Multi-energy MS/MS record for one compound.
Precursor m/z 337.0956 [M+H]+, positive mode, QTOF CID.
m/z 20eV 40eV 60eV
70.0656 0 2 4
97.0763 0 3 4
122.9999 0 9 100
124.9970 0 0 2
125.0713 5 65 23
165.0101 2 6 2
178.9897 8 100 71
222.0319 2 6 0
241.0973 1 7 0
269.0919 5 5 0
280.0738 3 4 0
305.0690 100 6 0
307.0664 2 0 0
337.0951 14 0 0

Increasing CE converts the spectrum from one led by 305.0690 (C15H14ClN2O3+) to one led by 122.9999 (C7H4Cl+).
1. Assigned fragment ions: 305.0690 C15H14ClN2O3+; 178.9897 C9H4ClO2+; 125.0713 C6H9N2O+; 122.9999 C7H4Cl+
2. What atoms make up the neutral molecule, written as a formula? C16H17ClN2O4
3. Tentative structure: COCCN1CCN(C(=O)c2oc3ccccc3c2Cl)CC1=O
